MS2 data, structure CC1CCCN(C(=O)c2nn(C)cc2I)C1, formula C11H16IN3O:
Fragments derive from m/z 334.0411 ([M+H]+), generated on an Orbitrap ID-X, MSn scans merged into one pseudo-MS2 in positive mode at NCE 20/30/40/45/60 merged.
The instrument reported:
234.936 (100) "C5H4IN2O+";
334.041 (51) "C11H17IN3O+";
108.032 (24) "C5H4N2O+";
80.037 (19) "C4H4N2+";
43.029 (10);
53.026 (6) "C3H3N+";
52.018 (4) "C3H2N+";
42.034 (4) "C2H4N+";
98.096 (3) "C6H12N+"
